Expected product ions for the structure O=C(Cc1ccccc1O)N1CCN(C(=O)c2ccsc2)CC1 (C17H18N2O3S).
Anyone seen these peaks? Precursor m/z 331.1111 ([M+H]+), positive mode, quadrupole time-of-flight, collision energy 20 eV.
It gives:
strong (>30%): 197.0750 [C9H13N2OS+] 110.9903 [C5H3OS+]
medium (5-30%): 331.1118 [C17H19N2O3S+] 313.1010 [C17H17N2O2S+] 203.1184 [C12H15N2O+] 107.0495 [C7H7O+] 199.0727
weak (<5%): 154.0324 [C7H8NOS+]
